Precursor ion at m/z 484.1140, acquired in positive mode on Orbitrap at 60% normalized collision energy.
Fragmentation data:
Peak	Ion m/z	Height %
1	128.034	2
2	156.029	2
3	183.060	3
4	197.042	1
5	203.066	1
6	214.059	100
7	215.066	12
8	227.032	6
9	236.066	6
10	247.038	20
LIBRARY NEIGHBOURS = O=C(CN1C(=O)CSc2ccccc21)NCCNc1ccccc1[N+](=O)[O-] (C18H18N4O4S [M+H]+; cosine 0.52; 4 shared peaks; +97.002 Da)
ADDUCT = [M+H]+
NEUTRAL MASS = 483.1064
FORMULA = C24H19F2N3O4S
PRECURSOR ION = C24H20F2N3O4S+
FRAGMENTS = 247.038 C14H9F2S+, 227.032 C14H8FS+, 183.060 C13H8F+
NAME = Baloxavir
SMILES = O=C1c2c(O)c(=O)ccn2N(C2c3ccccc3SCc3c2ccc(F)c3F)C2COCCN12
